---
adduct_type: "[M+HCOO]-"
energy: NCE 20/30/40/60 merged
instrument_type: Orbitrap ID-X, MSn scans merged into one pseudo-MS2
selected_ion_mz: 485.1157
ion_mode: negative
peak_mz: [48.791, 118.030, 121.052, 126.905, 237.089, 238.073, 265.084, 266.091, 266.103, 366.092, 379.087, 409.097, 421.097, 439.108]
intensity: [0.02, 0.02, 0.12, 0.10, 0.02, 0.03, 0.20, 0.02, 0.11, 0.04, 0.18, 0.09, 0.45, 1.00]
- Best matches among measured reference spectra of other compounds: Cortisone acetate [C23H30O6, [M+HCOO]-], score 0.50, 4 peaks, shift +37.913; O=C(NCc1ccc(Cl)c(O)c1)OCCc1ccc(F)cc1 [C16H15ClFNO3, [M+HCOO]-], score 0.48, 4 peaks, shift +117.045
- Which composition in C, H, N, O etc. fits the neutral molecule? C21H18ClFN6O2
- What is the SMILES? Cn1nccc1Nc1nccc(-c2ccn(C(CO)c3ccc(Cl)c(F)c3)c(=O)c2)n1
- Structure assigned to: Ravoxertinib
